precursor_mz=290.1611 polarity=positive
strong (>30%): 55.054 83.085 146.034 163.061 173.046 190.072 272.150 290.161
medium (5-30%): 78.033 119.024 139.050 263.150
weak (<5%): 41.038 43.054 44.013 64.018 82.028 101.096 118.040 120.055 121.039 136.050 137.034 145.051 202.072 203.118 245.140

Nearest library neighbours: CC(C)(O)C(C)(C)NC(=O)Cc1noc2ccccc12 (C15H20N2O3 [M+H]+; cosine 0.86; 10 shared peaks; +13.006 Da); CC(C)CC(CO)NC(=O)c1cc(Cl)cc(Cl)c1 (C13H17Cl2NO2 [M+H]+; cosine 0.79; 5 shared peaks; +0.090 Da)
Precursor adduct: [M+H]+
How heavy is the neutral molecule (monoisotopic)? 289.1539
Deduce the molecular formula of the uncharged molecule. C14H19N5O2
Major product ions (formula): 272.150 C14H18N5O+; 190.072 C8H8N5O+; 173.046 C8H5N4O+
Neutral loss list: H2O (water) to 272.150
Top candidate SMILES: CC(C)(O)C(C)(C)NC(=O)c1ccc(-n2cncn2)nc1
Instrument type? Orbitrap ID-X
Which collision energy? NCE 20/30/60 merged
